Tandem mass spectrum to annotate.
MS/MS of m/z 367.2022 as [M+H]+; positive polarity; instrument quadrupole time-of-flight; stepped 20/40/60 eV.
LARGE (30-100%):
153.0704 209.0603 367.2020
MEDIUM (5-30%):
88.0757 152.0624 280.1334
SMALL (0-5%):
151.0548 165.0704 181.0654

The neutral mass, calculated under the [M+H]+ assumption, is 367.2022 - 1.0073 = 366.1949 Da.
Only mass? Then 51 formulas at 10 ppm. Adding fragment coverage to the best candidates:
C22H26N2O3 +1.6 ppm, 100%
C12H24F2N8O3 +2.7 ppm, 73%
C17H27ClN6O +3.9 ppm, 71%
Chosen: C22H26N2O3. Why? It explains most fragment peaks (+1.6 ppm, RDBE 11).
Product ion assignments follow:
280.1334 C18H18NO2+, loss of morpholine (C4H9NO)
209.0603 C14H9O2+, loss of C8H18N2O
153.0704 C12H9+, loss of C10H18N2O3
152.0624 C12H8+, loss of C10H19N2O3
88.0757 C4H10NO+, loss of C18H17NO2
Cleaved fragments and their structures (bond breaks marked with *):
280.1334 *C(C)(C)CNC(=O)c1oc2c(ccc3ccccc32)c1C
209.0603 *C(=O)c1oc2c(ccc3ccccc32)c1C
88.0757 *N1CCOCC1
Taken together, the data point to Cc1c(C(=O)NCC(C)(C)N2CCOCC2)oc2c1ccc1ccccc12 (C22H26N2O3).
